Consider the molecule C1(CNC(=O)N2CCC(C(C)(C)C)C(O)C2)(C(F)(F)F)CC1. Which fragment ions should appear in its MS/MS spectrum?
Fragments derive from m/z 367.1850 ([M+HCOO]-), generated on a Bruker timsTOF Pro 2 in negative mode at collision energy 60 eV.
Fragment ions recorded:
tall, above 30% of base peak	138.129 [C9H16N-] 154.123 [C9H16NO-]
medium, 5-30%	140.026 190.017
short, below 5%	26.002 114.008 228.017
